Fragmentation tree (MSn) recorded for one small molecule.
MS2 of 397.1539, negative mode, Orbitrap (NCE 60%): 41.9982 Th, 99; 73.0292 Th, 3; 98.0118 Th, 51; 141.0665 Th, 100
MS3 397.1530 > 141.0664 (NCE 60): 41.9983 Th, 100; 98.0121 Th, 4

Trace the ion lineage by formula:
C19H26ClN2O5- -(C13H17ClO3)-> C6H9N2O2-
- Adduct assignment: [M-H]-
- Formula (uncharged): C19H27ClN2O5
- What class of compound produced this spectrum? Hybrid peptides
- What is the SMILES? N(C(=O)OC(C)C)C(C(=O)NC(CC(=O)OC)c1ccc(Cl)cc1)C(C)C
- Library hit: (S,S)-Valifenalate
